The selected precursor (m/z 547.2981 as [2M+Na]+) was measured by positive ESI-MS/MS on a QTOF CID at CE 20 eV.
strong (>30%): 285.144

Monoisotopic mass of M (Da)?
262.1542
Identify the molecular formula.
C12H18N6O
What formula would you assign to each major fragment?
285.144 C12H18N6NaO+
